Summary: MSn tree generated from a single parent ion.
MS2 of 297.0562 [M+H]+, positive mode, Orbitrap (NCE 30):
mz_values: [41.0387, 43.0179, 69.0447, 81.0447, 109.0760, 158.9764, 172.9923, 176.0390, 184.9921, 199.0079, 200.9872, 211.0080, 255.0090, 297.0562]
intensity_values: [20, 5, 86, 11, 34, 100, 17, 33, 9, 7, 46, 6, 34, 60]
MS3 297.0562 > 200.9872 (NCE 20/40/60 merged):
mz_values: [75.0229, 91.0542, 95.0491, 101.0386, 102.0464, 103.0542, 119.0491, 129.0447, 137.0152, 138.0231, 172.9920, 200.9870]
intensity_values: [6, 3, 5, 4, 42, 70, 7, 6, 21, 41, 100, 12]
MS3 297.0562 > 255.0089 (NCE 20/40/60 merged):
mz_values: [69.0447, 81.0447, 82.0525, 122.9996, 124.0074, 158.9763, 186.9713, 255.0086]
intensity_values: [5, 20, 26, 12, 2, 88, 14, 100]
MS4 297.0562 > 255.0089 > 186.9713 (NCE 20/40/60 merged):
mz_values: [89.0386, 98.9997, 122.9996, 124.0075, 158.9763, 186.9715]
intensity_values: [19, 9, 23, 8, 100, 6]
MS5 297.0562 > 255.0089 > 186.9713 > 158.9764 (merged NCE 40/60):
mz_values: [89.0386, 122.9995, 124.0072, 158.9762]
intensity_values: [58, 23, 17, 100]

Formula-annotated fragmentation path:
C14H15Cl2N2O+ -(C5H8N2)-> C9H7Cl2O+
C14H15Cl2N2O+ -(C3H6)-> C11H9Cl2N2O+ -(C3H4N2)-> C8H5Cl2O+ -(CO)-> C7H5Cl2+
{"formula": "C14H14Cl2N2O", "class": "Benzenoids > Benzene and substituted derivatives > Benzylethers", "np_class": "Alkaloids > Histidine alkaloids", "smiles": "C=CCOC(Cn1ccnc1)c1ccc(Cl)cc1Cl", "name": "Enilconazole"}
